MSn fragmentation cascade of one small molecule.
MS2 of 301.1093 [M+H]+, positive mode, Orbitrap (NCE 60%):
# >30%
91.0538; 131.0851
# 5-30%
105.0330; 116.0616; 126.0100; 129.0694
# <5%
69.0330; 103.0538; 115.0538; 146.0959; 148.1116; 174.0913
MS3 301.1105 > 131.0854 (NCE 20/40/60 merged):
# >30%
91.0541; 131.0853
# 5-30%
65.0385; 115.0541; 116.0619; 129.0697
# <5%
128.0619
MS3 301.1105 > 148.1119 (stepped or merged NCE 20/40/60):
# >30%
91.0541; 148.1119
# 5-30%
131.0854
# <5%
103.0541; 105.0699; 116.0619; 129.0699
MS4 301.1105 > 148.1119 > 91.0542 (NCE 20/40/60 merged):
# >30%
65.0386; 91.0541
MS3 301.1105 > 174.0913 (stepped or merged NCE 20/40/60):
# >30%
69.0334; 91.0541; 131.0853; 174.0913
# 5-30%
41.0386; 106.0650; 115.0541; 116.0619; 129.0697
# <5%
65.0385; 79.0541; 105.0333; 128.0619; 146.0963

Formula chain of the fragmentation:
C17H18ClN2O+ -(C7H7ClN2O)-> C10H11+
C17H18ClN2O+ -(C7H4ClNO)-> C10H14N+ -(C3H7N)-> C7H7+
C17H18ClN2O+ -(C6H6ClN)-> C11H12NO+
Formula	C17H17ClN2O
Smiles	O=C(Nc1ccc(Cl)cc1)N1CCC(c2ccccc2)C1
